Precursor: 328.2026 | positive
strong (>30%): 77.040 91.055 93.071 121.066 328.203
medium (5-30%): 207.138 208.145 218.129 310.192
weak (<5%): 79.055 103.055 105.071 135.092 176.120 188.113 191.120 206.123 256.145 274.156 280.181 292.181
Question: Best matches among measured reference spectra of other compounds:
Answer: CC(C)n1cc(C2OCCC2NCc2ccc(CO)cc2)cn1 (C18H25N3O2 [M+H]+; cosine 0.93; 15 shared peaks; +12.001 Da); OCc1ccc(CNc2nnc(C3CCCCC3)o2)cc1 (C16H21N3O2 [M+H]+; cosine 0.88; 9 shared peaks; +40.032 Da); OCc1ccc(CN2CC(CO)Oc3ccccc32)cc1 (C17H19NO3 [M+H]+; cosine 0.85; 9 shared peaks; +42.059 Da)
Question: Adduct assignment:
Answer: [M+H]+
Question: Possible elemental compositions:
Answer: C13H31Cl2N5 (-1.0 ppm), C10H27FN7O2P (+1.6 ppm), C19H25N3O2 (+2.0 ppm), C13H27F2N3O4 (-5.0 ppm); 27 CHNOPSFCl formulas within 10 ppm
Question: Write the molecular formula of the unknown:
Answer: C19H25N3O2
Question: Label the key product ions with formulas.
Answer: 121.066 C8H9O+; 93.071 C7H9+; 91.055 C7H7+
Question: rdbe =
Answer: 9
Question: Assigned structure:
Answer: OCc1ccc(CNC2CCOC2c2cnn(CC3CC3)c2)cc1
Question: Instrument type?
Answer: Bruker timsTOF Pro 2
Question: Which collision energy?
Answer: stepped 20/40/60 eV
Question: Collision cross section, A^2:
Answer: 190.8
